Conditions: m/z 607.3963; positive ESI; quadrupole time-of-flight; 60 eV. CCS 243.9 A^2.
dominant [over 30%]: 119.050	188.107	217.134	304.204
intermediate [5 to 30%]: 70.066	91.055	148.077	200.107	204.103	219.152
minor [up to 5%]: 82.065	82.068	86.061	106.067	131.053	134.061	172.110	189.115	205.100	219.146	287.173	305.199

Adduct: [2M+H]+
Formula: C17H25N3O2
Precursor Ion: C34H51N6O4+
Rdbe: 7
Groups: amide; primary amine; tertiary amine; benzene ring; morpholine; pyrrolidine
Smiles: NCC1CCN(C(=O)c2cccc(CN3CCOCC3)c2)C1
